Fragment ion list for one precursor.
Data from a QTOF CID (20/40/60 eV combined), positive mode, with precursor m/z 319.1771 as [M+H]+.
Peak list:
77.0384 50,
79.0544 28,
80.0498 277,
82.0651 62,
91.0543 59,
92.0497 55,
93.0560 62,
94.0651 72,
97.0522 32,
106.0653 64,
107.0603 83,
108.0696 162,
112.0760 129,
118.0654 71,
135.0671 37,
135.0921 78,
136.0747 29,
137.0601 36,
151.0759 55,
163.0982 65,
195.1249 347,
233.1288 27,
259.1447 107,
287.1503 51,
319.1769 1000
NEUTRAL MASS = 318.1692
PRECURSOR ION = C16H23N4O3+
FRAGMENTS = 195.1249 C9H15N4O+, 163.0982 C8H11N4+, 118.0654 C8H8N+, 112.0760 C6H10NO+, 108.0696 C6H8N2+, 107.0603 C6H7N2+, 94.0651 C6H8N+, 80.0498 C5H6N+
FORMULA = C16H22N4O3
RDBE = 8
GROUPS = methoxy, tertiary amine, benzene ring, pyrrolidine
SMILES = COc1cccc(OCCN2CC(OC)C(c3c[nH]nn3)C2)c1
NAME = 4-[(3S,4S)-4-methoxy-1-[2-(3-methoxyphenoxy)ethyl]pyrrolidin-3-yl]-1H-1,2,3-triazole
